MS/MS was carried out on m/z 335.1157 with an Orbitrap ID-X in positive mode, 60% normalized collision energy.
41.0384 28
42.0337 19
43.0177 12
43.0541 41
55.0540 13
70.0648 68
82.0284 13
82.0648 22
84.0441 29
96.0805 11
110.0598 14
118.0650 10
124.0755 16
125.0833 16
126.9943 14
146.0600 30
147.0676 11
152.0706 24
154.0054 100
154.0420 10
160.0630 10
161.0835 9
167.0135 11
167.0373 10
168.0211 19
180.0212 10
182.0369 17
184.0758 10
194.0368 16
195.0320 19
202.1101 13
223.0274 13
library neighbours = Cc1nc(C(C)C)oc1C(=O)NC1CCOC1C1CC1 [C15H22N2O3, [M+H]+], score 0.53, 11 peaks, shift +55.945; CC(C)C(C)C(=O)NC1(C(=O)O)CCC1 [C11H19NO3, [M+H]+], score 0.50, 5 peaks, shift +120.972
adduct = [M+H]+
formula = C17H19ClN2O3
precursor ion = C17H20ClN2O3+
fragments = 154.0054 C7H5ClNO+; 146.0600 C9H8NO+; 43.0541 C3H7+
groups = amide, benzene ring, aryl chloride
smiles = Cc1nc(C(C)C)oc1C(=O)N1CC(C)Oc2c(Cl)cccc21
name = 8-chloro-2-methyl-4-[4-methyl-2-(propan-2-yl)-1,3-oxazole-5-carbonyl]-3,4-dihydro-2H-1,4-benzoxazine
